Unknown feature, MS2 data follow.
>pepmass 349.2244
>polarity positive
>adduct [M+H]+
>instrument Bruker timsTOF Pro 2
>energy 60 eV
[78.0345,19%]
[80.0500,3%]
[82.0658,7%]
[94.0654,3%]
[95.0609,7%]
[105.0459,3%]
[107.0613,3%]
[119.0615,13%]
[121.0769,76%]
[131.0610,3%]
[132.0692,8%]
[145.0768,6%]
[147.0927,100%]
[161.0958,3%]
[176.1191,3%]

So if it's [M+H]+, the molecule itself is 349.2244 - 1.0073 = 348.2171 Da.
Formula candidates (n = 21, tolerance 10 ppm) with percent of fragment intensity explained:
C18H28N4O3 +2.8 ppm, 100%
C16H25FN8 -4.3 ppm, 100%
C23H28N2O -8.7 ppm, 99%
The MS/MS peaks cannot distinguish C18H28N4O3 from C16H25FN8. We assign C18H28N4O3 (+2.8 ppm error, RDBE 7).
Interpreting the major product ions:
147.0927 C9H11N2+, loss of C9H18N2O3
132.0692 C8H8N2+, loss of C10H21N2O3
121.0769 C7H9N2+, loss of C11H20N2O3
119.0615 C7H7N2+, loss of C11H22N2O3
78.0345 C5H4N+, loss of C13H25N3O3
Candidate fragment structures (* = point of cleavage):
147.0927 *CCN(CC*)c1ccccn1
78.0345 *c1ccccn1
Output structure COC1CC(CO)N(C(=O)CCN2CCN(c3ccccn3)CC2)C1, formula C18H28N4O3.
